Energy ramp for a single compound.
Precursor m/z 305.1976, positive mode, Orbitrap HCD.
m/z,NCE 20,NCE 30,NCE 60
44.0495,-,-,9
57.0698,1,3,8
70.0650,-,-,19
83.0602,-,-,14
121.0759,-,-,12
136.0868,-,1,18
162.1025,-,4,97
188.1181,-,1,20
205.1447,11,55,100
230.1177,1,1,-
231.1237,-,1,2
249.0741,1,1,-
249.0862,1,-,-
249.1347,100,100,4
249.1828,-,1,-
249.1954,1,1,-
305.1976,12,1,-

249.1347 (C12H17N4O2+) dominates at low energy and 205.1447 (C11H17N4+) at high energy.
1. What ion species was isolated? [M+H]+
2. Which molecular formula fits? C16H24N4O2
3. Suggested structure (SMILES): CC(C)(C)OC(=O)N1CCN(c2ccc(C3CC3)nn2)CC1
4. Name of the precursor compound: Tert-butyl 4-(6-cyclopropylpyridazin-3-yl)piperazine-1-carboxylate
